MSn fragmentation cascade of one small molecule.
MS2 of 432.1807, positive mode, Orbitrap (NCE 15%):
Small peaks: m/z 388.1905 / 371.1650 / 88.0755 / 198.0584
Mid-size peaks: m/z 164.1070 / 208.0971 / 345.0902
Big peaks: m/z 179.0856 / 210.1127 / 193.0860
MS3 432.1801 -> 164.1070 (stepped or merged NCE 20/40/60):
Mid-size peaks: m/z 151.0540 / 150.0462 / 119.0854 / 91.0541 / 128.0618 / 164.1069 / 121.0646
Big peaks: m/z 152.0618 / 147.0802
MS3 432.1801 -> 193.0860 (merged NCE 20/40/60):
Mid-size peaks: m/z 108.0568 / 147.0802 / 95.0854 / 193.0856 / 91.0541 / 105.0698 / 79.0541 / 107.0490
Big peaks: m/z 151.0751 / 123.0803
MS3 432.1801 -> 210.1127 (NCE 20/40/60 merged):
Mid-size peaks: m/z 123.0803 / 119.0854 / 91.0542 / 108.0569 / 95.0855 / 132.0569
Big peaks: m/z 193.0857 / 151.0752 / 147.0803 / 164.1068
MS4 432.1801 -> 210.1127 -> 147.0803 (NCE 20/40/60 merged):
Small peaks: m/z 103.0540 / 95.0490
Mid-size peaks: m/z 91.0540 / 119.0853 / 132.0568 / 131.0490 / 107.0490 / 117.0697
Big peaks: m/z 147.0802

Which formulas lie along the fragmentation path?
C26H26NO5+ -(C16H12O4)-> C10H14NO+
C26H26NO5+ -(C15H13NO2)-> C11H13O3+
C26H26NO5+ -(C15H10O2)-> C11H16NO3+ -(CH5NO2)-> C10H11O+
What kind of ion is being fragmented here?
[M+H]+
Chemical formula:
C26H25NO5
Record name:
Fmoc-D-2,6-Dimethyltyrosine
Deduced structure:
Cc1cc(O)cc(C)c1CC(NC(=O)OCC1c2ccccc2-c2ccccc21)C(=O)O
